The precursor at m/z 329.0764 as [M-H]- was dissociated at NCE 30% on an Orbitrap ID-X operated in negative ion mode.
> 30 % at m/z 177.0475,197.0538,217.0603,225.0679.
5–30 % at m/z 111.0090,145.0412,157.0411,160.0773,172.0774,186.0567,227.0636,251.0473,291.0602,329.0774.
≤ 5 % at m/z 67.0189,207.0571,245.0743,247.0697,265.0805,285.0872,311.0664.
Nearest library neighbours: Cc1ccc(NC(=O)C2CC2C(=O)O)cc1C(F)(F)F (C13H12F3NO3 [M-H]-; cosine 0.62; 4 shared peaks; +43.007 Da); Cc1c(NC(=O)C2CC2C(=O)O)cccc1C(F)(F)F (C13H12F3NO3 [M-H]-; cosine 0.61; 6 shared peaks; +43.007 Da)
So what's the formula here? C14H13F3N2O4
Connectivity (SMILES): O=C(NCC(F)(F)F)c1ccccc1NC(=O)C1CC1C(=O)O
